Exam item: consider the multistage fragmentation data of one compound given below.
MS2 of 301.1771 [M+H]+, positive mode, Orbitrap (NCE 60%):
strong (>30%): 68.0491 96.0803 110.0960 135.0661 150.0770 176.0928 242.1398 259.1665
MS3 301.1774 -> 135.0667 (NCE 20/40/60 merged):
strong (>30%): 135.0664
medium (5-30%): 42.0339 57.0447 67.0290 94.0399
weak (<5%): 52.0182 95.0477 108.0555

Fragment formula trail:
C15H21N6O+ -(C9H14N2O)-> C6H7N4+
Formula: C15H20N6O
Smiles: Cc1nnc2ccc(N3C(C)CC4CN(C(C)=O)CC43)nn12
